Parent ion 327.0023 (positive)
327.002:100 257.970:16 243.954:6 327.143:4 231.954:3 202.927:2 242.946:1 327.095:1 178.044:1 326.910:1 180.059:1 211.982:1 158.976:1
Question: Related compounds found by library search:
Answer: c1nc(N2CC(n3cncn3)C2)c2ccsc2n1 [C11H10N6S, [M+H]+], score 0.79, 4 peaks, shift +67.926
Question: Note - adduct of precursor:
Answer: [M+H]+
Question: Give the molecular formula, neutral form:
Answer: C10H11BrN6S
Question: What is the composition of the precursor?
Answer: C10H12BrN6S+
Question: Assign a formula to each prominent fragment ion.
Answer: 257.970 C8H9BrN3S+, 243.954 C7H7BrN3S+, 231.954 C6H7BrN3S+
Question: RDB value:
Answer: 8
Question: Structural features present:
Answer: thioether, pyrimidine, aryl bromide
Question: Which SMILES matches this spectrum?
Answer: CSc1ncc(Br)c(N2CC(n3nccn3)C2)n1
Question: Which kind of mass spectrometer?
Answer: Orbitrap ID-X
Question: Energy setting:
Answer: 20% (normalized)
